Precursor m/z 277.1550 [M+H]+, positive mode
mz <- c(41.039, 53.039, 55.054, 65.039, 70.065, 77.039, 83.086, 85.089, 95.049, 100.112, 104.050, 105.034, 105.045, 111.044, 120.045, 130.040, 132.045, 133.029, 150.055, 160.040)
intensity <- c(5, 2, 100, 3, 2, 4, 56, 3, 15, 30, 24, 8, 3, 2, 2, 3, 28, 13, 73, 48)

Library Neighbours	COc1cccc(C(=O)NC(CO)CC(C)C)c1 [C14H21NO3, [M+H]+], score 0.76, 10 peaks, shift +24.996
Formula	C15H20N2O3
Diagnostic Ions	77.039 = phenyl
Groups	amide; alcohol; benzene ring
Smiles	CC(C)(O)C(C)(C)NC(=O)Cc1noc2ccccc12
Instrument	Orbitrap ID-X
Collision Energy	60% (normalized)
